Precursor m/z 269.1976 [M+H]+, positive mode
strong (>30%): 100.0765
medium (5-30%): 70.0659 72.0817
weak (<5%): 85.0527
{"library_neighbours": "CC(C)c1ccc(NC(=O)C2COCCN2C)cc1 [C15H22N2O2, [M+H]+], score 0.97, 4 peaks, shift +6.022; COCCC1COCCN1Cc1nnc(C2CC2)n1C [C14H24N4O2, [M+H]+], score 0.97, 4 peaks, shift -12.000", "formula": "C13H24N4O2", "fragments": "100.0765 C5H10NO+; 72.0817 C4H10N+; 70.0659 C4H8N+", "rdbe": "4", "smiles": "CCn1c(C)nnc1CN1CCOCC1CCOC", "instrument": "Bruker timsTOF Pro 2", "collision_energy": "60 eV", "ccs": "161.1"}
